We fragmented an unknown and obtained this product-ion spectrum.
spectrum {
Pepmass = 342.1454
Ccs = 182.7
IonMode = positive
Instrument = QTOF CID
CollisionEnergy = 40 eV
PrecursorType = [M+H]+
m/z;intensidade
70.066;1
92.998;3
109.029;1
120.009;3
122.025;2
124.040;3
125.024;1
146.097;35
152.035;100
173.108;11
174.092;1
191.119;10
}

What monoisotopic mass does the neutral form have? 341.1376. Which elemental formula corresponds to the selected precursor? C18H20N3O4+. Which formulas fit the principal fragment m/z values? 191.119 C11H15N2O+; 173.108 C11H13N2+; 152.035 C7H6NO3+; 146.097 C10H12N+. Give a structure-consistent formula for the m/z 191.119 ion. C11H15N2O+. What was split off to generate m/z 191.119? C7H5NO3. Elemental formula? C18H19N3O4. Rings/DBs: 11. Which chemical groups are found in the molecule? amide, lactam, methoxy, benzene ring, pyridine. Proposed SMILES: COc1cc(=O)[nH]cc1C(=O)NC1CCCN(c2ccccc2)C1=O.
